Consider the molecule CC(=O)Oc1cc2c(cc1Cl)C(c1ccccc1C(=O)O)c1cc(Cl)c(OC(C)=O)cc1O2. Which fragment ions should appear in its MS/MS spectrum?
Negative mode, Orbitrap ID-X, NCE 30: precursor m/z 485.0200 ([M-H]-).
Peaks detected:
dominant [over 30%] | 362.034 [C21H11ClO4-]	363.041 [C21H12ClO4-]	398.010 [C21H12Cl2O4-]	399.018 [C21H13Cl2O4-]	441.029 [C23H15Cl2O5-]
intermediate [5 to 30%] | 319.015	320.023	321.031	327.065	354.992 [C19H9Cl2O3-]	365.021	405.052 [C23H14ClO5-]	407.032 [C22H12ClO6-]	443.008 [C22H13Cl2O6-]
minor [up to 5%] | 377.057 [C22H14ClO4-]	485.019 [C24H15Cl2O7-]
